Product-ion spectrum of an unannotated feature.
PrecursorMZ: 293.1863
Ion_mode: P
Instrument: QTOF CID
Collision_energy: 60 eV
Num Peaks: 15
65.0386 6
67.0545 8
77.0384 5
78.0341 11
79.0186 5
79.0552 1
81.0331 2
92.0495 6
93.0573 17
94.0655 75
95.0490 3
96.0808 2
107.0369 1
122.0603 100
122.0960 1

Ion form [M+H]+; neutral M computed as 293.1863 - 1.0073 = 292.1790.
There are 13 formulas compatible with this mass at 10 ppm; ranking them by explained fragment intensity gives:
C16H24N2O3 +1.1 ppm, 100%
C14H21FN6 -7.4 ppm, 98%
C9H21FN8O2 +6.4 ppm, 50%
Fragment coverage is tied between C16H24N2O3 and C14H21FN6; the assignment is C16H24N2O3 (+1.1 ppm, RDBE 6).
Fragment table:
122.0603 C7H8NO+, loss of C9H17NO2
94.0655 C6H8N+, loss of C10H17NO3
93.0573 C6H7N+, loss of C10H18NO3
92.0495 C6H6N+, loss of C10H19NO3
79.0186 C5H3O+, loss of C11H22N2O2
78.0341 C5H4N+, loss of C11H21NO3
77.0384 C6H5+, loss of C10H20N2O3
67.0545 C5H7+, loss of C11H18N2O3
65.0386 C5H5+, loss of C11H20N2O3
Proposed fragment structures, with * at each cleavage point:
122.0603 *Cc1ccc(OC)nc1
94.0655 *Cc1ccc(*)nc1
93.0573 *Cc1ccc(*)nc1
92.0495 *Cc1ccc(*)nc1
Top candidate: 3-{1-[(6-methoxypyridin-3-yl)methyl]pyrrolidin-2-yl}oxan-4-ol, C16H24N2O3, SMILES COc1ccc(CN2CCCC2C2COCCC2O)cn1
